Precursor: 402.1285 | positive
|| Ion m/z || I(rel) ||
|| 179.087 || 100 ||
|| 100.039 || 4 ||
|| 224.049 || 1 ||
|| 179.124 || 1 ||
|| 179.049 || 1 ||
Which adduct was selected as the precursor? [M+H]+. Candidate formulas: C20H20FN3O3S (+0.7 ppm), C18H25FNO4PS (-3.4 ppm), C22H21ClFNO3 (+4.5 ppm), C12H25ClN5O6P (-4.7 ppm); 80 CHNOPSFCl formulas within 5 ppm. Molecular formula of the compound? C20H20FN3O3S. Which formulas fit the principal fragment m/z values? 179.087 C11H12FO+. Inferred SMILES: CC1(C)CC(NC(=O)CCc2nc(-c3cccs3)no2)c2ccc(F)cc2O1. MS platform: Orbitrap ID-X. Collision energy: NCE 20%.
